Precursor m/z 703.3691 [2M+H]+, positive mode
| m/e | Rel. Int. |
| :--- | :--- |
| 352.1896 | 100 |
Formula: C18H21N7O
Fragments: 352.1896 C18H22N7O+
Instrument: Bruker timsTOF Pro 2
Collision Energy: 20 eV
Ccs: 260.4
